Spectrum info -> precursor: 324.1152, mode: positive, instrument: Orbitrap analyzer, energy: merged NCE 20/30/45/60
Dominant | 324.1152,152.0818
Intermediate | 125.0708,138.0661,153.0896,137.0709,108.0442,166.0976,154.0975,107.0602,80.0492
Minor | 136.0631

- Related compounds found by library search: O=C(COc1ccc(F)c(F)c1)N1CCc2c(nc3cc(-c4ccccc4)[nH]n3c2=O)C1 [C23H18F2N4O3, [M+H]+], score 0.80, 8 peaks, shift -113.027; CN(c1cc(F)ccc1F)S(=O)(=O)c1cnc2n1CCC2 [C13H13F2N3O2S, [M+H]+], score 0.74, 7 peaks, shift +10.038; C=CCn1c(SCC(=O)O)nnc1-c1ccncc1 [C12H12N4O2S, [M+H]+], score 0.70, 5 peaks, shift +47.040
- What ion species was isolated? [M+H]+
- Formula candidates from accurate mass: C15H15F2N3O3 (-0.7 ppm), C11H14FN9S (+0.7 ppm), C15H18ClF4N (+4.7 ppm); 29 CHNOPSFCl formulas within 5 ppm
- Proposed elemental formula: C15H15F2N3O3
- Main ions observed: 152.0818 C7H10N3O+, 138.0661 C6H8N3O+, 125.0708 C6H9N2O+
- SMILES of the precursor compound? Cn1[nH]c(=O)c2c1CN(C(=O)COc1cc(F)cc(F)c1)CC2
